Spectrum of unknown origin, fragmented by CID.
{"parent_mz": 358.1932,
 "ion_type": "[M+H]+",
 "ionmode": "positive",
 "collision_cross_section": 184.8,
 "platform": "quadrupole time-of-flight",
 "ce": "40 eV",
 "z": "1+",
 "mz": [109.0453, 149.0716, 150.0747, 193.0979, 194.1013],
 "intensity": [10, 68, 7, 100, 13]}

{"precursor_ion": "C20H25FN3O2+", "formula": "C20H24FN3O2", "smiles": "CC1Cc2c(C(=O)N(Cc3cccc(F)c3)C3CC3)nn(C)c2C(C)O1"}
